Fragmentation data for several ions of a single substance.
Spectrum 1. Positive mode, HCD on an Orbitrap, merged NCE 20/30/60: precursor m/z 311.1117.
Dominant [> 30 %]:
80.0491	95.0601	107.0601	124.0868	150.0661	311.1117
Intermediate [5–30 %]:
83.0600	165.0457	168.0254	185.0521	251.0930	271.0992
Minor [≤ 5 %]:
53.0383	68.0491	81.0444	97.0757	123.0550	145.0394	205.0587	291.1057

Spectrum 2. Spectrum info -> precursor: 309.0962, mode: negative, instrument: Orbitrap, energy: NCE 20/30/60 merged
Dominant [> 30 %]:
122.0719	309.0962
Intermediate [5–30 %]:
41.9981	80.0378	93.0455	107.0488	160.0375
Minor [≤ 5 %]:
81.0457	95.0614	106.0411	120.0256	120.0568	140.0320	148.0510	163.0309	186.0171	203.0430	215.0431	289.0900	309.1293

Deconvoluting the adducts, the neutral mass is 310.1044 from 311.1117 as [M+H]+; 310.1035 from 309.0962 as [M-H]-.
- Which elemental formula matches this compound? C14H13F3N4O
- Which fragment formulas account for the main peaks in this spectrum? from the [M-H]- precursor, 160.0375 C7H5F3N-, 122.0719 C6H8N3-, 107.0488 C5H5N3-, 93.0455 C5H5N2-, 80.0378 C4H4N2-
- Best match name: N-[2-(TRIFLUOROMETHYL)PHENYL]-1H,4H,5H,6H,7H-IMIDAZO[4,5-C]PYRIDINE-5-CARBOXAMIDE
- Structural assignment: O=C(Nc1ccccc1C(F)(F)F)N1CCc2nc[nH]c2C1
